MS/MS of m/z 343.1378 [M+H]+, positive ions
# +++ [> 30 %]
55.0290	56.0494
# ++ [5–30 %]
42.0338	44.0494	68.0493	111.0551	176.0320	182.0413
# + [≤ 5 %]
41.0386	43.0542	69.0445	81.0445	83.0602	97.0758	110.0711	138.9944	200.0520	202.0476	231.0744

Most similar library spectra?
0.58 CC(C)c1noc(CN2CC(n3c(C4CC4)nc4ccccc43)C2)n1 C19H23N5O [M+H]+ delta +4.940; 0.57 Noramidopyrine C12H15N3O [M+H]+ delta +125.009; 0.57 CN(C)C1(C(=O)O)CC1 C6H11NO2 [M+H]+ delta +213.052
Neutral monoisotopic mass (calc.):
342.1304
Formulas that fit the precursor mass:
C15H17F3N4O2 (+0.5 ppm), C10H23FN6O2S2 (-0.8 ppm), C16H21F2N2O2P (-1.0 ppm), C13H28ClN2O2PS (+2.2 ppm); 36 CHNOPSFCl formulas within 5 ppm
Determine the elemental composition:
C15H17F3N4O2
Which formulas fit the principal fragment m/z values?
68.0493 C4H6N+; 56.0494 C3H6N+; 55.0290 C2H3N2+; 44.0494 C2H6N+; 42.0338 C2H4N+
SMILES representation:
CC(C)c1noc(CN2CC(Oc3ccnc(C(F)(F)F)c3)C2)n1
Which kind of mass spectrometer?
Orbitrap ID-X
CE:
NCE 60
